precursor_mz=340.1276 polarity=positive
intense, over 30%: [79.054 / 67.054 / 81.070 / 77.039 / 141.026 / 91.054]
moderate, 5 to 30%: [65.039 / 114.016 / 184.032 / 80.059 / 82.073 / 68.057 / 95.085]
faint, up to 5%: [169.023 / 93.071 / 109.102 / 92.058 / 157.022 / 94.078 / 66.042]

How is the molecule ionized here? [M+H]+
Formulas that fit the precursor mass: C18H20ClF2NO (+0.5 ppm), C16H16F3N3O2 (+2.5 ppm), C15H21ClF3NO2 (-2.9 ppm), C11H17N9O2S (-6.7 ppm), C16H22NO5P (-9.5 ppm); 64 CHNOPSFCl formulas within 10 ppm
What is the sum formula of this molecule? C16H16F3N3O2
Ion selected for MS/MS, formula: C16H17F3N3O2+
Label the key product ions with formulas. 184.032 C7H4F2N3O+, 109.102 C8H13+, 95.085 C7H11+, 81.070 C6H9+, 79.054 C6H7+, 67.054 C5H7+, 65.039 C5H5+
Note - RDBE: 9
Groups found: pyridine; trifluoromethyl
Any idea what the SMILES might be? O=c1[nH]c(C(F)(F)F)ccc1-c1noc(C2(C3CCC3)CCC2)n1
Instrument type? Bruker timsTOF Pro 2
CE: 60 eV
CCS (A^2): 174.3
